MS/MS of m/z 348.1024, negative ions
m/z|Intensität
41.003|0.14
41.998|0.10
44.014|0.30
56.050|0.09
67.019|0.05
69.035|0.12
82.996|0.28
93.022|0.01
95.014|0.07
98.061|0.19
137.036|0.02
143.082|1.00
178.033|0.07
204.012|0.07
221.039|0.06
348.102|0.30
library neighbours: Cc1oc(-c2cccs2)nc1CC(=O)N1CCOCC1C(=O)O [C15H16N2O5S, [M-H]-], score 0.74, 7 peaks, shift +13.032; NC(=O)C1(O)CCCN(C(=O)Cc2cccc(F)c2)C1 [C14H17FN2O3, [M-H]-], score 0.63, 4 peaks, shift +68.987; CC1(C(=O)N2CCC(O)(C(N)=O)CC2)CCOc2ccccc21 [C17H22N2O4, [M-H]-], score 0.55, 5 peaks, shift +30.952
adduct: [M-H]-
candidate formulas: C16H19N3O4S (+0.1 ppm), C15H21ClFNO5 (+1.3 ppm), C9H16F5N7S (-3.2 ppm); 45 CHNOPSFCl formulas within 5 ppm
formula: C16H19N3O4S
diagnostic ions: 41.998 = cyanate
groups: amide, alcohol, piperidine, thiophene
smiles: Cc1oc(-c2cccs2)nc1CC(=O)N1CCC(O)(C(N)=O)CC1
instrument: Orbitrap ID-X, MSn scans merged into one pseudo-MS2
collision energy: NCE 20/30/40/60 merged
